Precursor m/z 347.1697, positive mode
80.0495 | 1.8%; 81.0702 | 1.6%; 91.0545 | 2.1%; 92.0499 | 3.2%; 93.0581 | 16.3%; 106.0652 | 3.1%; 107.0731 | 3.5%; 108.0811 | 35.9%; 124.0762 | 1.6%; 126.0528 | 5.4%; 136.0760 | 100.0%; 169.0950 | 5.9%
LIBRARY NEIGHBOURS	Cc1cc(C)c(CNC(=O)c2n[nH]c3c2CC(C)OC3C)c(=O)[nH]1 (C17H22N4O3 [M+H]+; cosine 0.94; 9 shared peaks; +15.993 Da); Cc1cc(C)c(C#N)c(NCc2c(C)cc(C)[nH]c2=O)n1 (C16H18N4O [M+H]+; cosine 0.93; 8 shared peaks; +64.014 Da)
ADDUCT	[M+H]+
FORMULA	C15H21F3N4O2
SMILES	N1(CC(F)(F)F)CCN(C(=O)NCc2c(C)cc(C)[nH]c2=O)CC1
INSTRUMENT	Bruker timsTOF Pro 2
COLLISION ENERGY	60 eV
CCS	182.1
